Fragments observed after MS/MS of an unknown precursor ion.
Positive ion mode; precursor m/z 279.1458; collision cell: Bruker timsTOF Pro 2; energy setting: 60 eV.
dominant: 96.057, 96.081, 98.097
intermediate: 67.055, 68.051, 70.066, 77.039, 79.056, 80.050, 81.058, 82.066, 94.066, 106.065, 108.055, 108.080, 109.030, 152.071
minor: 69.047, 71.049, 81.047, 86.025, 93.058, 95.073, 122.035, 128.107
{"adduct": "[M+H]+", "formula": "C13H18N4O3", "smiles": "COC1CCCCN(CC(=O)Nc2cncnc2)C1=O", "name": "2-(3-methoxy-2-oxoazepan-1-yl)-N-(pyrimidin-5-yl)acetamide"}
